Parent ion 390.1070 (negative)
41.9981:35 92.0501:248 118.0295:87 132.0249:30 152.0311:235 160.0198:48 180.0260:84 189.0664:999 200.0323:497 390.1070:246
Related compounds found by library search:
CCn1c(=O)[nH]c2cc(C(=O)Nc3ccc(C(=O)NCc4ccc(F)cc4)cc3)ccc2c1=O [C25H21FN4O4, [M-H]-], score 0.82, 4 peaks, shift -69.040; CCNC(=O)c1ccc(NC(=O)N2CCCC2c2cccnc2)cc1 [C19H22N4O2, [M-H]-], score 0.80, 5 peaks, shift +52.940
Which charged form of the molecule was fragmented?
[M-H]-
Molecule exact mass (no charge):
391.1144
Formulas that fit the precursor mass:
C19H16F3N3O3 (-0.3 ppm), C13H24ClF2N3O4S (-0.3 ppm), C14H22N3O8P (-0.4 ppm), C10H19F2N5O9 (-2.1 ppm), C19H19ClF5N (+4.2 ppm); 73 CHNOPSFCl formulas within 5 ppm
What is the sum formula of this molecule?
C19H16F3N3O3
What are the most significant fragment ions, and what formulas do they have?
200.0323 C9H5F3NO-; 189.0664 C10H9N2O2-; 92.0501 C6H6N-
Which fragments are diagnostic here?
41.9981 = cyanate
What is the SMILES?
CCNC(=O)c1ccc(NC(=O)c2cc3c(C(F)(F)F)cc(C)nc3o2)cc1
Instrument:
Orbitrap ID-X
CE:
stepped or merged NCE 20/30/60
